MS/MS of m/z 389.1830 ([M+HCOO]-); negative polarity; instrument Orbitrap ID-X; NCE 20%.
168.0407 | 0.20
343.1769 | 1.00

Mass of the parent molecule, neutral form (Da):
344.1848
So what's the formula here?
C18H24N4O3
Can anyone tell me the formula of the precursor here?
C19H25N4O5-
Which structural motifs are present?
imide, urea, benzene ring, piperidine
Structure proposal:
O=C1CNC(=O)N1CCNC(=O)N1CCC(Cc2ccccc2)CC1
